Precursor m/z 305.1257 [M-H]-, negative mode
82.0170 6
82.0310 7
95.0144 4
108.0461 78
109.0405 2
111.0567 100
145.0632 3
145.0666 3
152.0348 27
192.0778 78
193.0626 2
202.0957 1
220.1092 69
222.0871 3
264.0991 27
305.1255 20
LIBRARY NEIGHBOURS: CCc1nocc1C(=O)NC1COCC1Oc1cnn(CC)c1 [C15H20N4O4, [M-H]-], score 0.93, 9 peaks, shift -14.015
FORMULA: C14H18N4O4
FRAGMENTS: 192.0778 C9H10N3O2-; 111.0567 C5H7N2O-; 108.0461 C6H6NO-
RDBE: 8
SMILES: CCn1cc(OC2COCC2NC(=O)c2conc2C)cn1
INSTRUMENT: Bruker timsTOF Pro 2
COLLISION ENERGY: stepped 20/40/60 eV
CCS: 167.2
